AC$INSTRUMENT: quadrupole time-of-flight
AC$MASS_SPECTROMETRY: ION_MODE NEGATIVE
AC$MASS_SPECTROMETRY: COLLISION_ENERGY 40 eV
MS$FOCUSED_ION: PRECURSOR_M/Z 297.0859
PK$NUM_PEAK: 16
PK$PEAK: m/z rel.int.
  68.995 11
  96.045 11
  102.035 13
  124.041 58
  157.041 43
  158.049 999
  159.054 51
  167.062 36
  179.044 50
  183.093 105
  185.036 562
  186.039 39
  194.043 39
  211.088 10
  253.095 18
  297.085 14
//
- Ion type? [M-H]-
- Which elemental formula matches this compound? C14H13F3N2O2
- In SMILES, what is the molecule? CC(C)(C(=O)Nc1nc(-c2ccccc2)co1)C(F)(F)F
- Which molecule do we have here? 3,3,3-trifluoro-2,2-dimethyl-N-(4-phenyl-1,3-oxazol-2-yl)propanamide
